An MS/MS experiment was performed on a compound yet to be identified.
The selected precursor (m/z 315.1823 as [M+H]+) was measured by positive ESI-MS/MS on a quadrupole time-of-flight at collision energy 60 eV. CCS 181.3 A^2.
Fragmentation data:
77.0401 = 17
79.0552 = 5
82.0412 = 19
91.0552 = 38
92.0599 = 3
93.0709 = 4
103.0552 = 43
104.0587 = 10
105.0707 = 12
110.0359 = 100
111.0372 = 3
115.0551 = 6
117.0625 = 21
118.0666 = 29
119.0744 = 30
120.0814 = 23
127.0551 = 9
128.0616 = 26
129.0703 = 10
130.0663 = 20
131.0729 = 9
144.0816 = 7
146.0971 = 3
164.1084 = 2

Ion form [M+H]+; neutral M computed as 315.1823 - 1.0073 = 314.1750.
With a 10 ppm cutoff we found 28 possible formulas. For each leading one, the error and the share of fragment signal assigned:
C14H23FN4O3 -1.3 ppm, 77%
C17H22N4O2 +2.4 ppm, 88%
C15H27N2O3P -2.9 ppm, 77%
C10H19FN10O +7.3 ppm, 85%
C14H26N4O2S -8.4 ppm, 81%
Most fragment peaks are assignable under C17H22N4O2, so it is kept (+2.4 ppm, RDBE 9).
Interpreting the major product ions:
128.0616 C10H8+, loss of C7H15N4O2
120.0814 C8H10N+, loss of C9H13N3O2
119.0744 C8H9N+, loss of C9H14N3O2
118.0666 C8H8N+, loss of C9H15N3O2
110.0359 C4H4N3O+, loss of C13H19NO
103.0552 C8H7+, loss of C9H16N4O2
91.0552 C7H7+, loss of C10H16N4O2; benzyl/tropylium
Annotated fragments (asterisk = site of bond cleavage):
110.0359 *C(=O)Nc1ccn(*)n1
103.0552 *CC(*)c1ccccc1
91.0552 *C(*)c1ccccc1
Identification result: 2-phenyl-N-[1-(propan-2-yl)-1H-pyrazol-3-yl]morpholine-4-carboxamide (C17H22N4O2) with SMILES O=C(Nc1ccn(C(C)C)n1)N1CCOC(c2ccccc2)C1.
Stereochemistry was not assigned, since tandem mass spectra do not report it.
